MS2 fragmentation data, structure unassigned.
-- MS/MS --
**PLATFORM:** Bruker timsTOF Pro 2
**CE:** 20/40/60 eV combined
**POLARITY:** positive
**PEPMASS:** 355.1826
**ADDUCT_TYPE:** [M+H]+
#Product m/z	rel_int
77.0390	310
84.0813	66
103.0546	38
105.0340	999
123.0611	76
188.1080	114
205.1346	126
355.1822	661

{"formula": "C21H23FN2O2", "groups": "amide; benzene ring; piperidine; aryl fluoride", "name": "N-(1-benzoylpiperidin-4-yl)-2-(3-fluorophenyl)propanamide", "smiles": "C1CC(NC(=O)C(C)c2cccc(F)c2)CCN1C(=O)c1ccccc1"}
